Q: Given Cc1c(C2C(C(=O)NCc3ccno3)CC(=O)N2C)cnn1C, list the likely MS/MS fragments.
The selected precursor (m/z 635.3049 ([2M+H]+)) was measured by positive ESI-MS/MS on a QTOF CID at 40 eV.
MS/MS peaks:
**dominant** 220.109 / 222.088 / 287.113 / 318.156
**intermediate** 192.116 / 194.131 / 259.120
**minor** 221.108
CCS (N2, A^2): 245.4
